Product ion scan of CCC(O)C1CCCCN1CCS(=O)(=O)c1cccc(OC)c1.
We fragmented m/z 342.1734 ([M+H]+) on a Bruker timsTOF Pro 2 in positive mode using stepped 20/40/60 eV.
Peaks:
|| Product m/z || int ||
|| 77.0385 || 0.021 ||
|| 82.0652 || 0.053 ||
|| 84.0808 || 0.060 ||
|| 96.0808 || 0.096 ||
|| 97.0886 || 0.127 ||
|| 98.0962 || 0.053 ||
|| 107.0494 || 0.038 ||
|| 108.0571 || 0.038 ||
|| 110.0966 || 0.117 ||
|| 124.1123 || 0.067 ||
|| 125.1198 || 0.061 ||
|| 138.1282 || 0.281 ||
|| 152.1440 || 0.120 ||
|| 156.1387 || 0.076 ||
|| 170.1543 || 0.024 ||
|| 282.1158 || 0.068 ||
|| 324.1629 || 0.305 ||
|| 342.1737 || 1.000 ||
